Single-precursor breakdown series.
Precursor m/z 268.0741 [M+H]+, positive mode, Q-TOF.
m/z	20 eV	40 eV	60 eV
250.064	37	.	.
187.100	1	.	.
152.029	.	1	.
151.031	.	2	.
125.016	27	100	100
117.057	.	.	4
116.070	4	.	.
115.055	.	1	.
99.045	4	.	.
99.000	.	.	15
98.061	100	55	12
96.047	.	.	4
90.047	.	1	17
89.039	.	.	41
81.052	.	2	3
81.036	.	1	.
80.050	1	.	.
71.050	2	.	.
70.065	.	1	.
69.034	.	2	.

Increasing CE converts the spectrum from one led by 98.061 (C5H8NO+) to one led by 125.016 (C7H6Cl+).
- Composition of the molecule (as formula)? C13H14ClNO3
- Give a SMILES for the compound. O=C(Cc1cccc(Cl)c1)NC1CC(C(=O)O)C1
